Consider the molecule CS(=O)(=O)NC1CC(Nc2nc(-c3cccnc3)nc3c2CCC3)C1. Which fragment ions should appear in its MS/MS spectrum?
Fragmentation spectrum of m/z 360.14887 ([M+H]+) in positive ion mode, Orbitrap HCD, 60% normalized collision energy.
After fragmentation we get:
BIG PEAKS [>30%]	70.06504 239.12906
MID-SIZE PEAKS [5-30%]	91.05416 107.06028 108.08070 135.09161 196.08691 197.09460 211.09797 212.11811 213.11355 237.11361
